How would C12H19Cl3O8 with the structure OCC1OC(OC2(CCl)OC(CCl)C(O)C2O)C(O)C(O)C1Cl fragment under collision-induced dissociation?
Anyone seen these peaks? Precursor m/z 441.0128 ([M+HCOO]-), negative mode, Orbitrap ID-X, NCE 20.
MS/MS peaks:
No.|M/Z|rel_int|annotation
1|359.029|0.34|C12H17Cl2O8-
2|395.005|1.00|C12H18Cl3O8-
